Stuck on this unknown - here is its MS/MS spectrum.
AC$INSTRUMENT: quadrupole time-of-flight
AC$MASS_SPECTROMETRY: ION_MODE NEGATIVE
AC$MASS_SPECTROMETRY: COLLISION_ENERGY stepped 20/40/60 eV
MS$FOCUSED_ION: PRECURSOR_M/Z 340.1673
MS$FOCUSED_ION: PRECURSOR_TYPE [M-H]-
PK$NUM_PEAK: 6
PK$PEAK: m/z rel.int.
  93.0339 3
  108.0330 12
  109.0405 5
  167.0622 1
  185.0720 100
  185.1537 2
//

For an [M-H]- ion, the uncharged species has mass 340.1673 + 1.0073 = 341.1746 Da.
Formula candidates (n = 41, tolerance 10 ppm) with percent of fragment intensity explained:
C19H23N3O3 +1.9 ppm, 100%
C17H20FN7 -5.4 ppm, 100%
C15H19N9O +9.7 ppm, 100%
Fragments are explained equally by C19H23N3O3 and C17H20FN7; identified formula C19H23N3O3 (+1.9 ppm, RDBE 10).
Main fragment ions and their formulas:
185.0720 C11H9N2O-, loss of C8H13NO2
109.0405 C5H5N2O-, loss of C14H17NO2
108.0330 C5H4N2O-, loss of C14H18NO2
Q: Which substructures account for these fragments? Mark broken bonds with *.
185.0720 *Nc1cnccc1Oc1ccccc1
109.0405 *Nc1cnccc1O*
108.0330 *Nc1cnccc1O*
Confirmed: c1ccccc1Oc1ccncc1NC(=O)CNC(=O)CC(C)(C)C (C19H23N3O3).
